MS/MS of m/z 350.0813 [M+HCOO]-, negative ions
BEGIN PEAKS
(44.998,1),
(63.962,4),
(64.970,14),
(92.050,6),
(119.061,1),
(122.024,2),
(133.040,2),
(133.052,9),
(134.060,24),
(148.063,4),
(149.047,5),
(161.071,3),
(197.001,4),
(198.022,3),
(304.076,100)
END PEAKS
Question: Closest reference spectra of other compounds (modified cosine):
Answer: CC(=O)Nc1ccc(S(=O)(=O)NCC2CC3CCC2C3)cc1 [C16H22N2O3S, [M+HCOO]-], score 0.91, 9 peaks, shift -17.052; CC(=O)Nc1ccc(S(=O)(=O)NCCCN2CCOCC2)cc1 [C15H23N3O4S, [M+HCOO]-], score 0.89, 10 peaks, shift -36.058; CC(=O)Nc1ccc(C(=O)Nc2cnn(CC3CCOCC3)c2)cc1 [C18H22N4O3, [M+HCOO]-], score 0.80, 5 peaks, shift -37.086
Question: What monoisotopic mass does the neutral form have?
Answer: 305.0834
Question: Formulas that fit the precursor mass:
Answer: C13H17ClFNO4 (+0.3 ppm), C14H15N3O3S (-1.0 ppm), C11H16FN3O4S (-4.8 ppm); 29 CHNOPSFCl formulas within 5 ppm
Question: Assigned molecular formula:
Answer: C14H15N3O3S
Question: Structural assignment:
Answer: CC(=O)Nc1ccc(S(=O)(=O)NCc2cccnc2)cc1
Question: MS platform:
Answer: Orbitrap ID-X
Question: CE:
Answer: NCE 15/20/60 merged
